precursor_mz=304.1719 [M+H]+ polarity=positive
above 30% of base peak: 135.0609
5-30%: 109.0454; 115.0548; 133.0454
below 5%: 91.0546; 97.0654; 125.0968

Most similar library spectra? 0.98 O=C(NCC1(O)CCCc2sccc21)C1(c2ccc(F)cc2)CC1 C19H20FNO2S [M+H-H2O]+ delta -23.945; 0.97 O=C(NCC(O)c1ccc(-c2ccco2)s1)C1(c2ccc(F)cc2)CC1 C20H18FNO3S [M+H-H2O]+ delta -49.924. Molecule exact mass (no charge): 303.1635. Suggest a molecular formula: C18H22FNO2. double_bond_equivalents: 8. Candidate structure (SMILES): CC1(C)C(NC(=O)C2(c3cccc(F)c3)CC2)C2CCOC21. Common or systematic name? N-{7,7-dimethyl-2-oxabicyclo[3.2.0]heptan-6-yl}-1-(3-fluorophenyl)cyclopropane-1-carboxamide. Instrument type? Bruker timsTOF Pro 2. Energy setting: 40 eV.
